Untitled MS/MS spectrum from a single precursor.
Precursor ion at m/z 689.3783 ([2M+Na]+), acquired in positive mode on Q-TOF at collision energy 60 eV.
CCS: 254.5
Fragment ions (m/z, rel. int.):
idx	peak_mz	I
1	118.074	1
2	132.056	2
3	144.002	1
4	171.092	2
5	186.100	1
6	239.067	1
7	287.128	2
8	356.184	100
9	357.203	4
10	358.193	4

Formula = C19H27NO4
Smiles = C1(COc2cc(C)ccc2CNC(=O)C2CCOCC2)CCOC1
Name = N-({4-methyl-2-[(oxolan-3-yl)methoxy]phenyl}methyl)oxane-4-carboxamide
